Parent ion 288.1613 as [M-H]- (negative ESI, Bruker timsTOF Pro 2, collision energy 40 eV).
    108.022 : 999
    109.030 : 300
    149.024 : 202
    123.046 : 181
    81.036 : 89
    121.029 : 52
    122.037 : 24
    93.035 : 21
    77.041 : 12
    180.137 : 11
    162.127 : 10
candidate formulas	C17H23NO3 (+2.7 ppm), C12H24ClN5O (+5.7 ppm), C11H24N5O2P (+6.3 ppm); 12 CHNOPSFCl formulas within 10 ppm
formula	C17H23NO3
groups	amide, phenol, benzene ring
smiles	CC(NC(=O)COc1ccccc1O)C1CC2CCC1C2
